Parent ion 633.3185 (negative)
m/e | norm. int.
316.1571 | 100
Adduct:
[2M-H]-
Based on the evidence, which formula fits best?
C18H23NO4
Assigned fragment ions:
316.1571 C18H22NO4-
What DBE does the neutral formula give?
8
Which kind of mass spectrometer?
Bruker timsTOF Pro 2
Which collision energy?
20 eV
Collision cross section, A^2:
243.0
